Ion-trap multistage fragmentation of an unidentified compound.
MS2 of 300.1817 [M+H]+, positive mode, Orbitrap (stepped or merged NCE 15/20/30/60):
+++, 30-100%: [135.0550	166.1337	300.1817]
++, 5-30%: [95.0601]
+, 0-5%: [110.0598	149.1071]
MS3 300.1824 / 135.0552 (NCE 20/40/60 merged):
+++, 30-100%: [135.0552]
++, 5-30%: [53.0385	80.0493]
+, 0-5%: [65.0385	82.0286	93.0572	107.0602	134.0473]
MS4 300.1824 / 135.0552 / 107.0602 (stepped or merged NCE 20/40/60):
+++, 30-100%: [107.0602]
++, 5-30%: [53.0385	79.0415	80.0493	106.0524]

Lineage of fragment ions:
C16H22N5O+, minus C9H15N3 gives C7H7N2O+, minus CO gives C6H7N2+
Formula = C16H21N5O
Smiles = C1CC(Cc2cnn(C)c2)CN1C(=O)Nc1ccnc(C)c1
